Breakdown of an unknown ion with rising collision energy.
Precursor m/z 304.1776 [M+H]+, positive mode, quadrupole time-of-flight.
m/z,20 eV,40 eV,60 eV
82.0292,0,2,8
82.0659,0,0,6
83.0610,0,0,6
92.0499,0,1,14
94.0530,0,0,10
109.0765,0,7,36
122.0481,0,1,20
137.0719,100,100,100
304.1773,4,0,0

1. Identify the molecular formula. C15H21N5O2
2. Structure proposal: CCc1nn(C)cc1C(=O)NC1CCCC1Oc1cn[nH]c1
